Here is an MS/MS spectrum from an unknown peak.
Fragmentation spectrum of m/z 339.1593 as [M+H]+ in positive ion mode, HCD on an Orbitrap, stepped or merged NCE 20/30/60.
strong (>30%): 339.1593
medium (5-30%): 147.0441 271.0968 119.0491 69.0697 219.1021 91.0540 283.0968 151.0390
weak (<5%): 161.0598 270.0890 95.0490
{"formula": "C21H22O4", "groups": "ketone, phenol, methoxy, benzene ring, prenyl", "smiles": "COc1cc2c(cc1CC=C(C)C)C(=O)CC(c1ccc(O)cc1)O2", "name": "Bavachinin"}
